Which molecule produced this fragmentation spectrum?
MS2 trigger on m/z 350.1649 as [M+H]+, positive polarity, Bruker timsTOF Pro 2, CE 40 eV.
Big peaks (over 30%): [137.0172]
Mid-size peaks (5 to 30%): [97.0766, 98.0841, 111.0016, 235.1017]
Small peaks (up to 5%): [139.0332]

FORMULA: C16H23N5O2S
SMILES: O=C(CN1CCN(Cc2cn3ccsc3n2)CC1)N1CCOCC1
